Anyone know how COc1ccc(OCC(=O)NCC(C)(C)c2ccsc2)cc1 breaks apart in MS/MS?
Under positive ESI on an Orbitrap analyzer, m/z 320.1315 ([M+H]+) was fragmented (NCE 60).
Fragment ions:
strong (>30%): 137.0594 [C8H9O2+] 109.0645 [C7H9O+] 97.0103
medium (5-30%): 139.0574 [C8H11S+] 125.0594 [C7H9O2+] 124.0515 [C7H8O2+] 111.0260 [C6H7S+] 95.0488 [C6H7O+] 79.0539 [C6H7+] 55.0540 [C4H7+]
weak (<5%): 123.0437 [C7H7O2+] 109.0281 [C6H5O2+] 105.0695 94.0409 [C6H6O+] 81.0695 [C6H9+] 72.0804 [C4H10N+] 72.0440 [C3H6NO+] 42.0337 [C2H4N+]
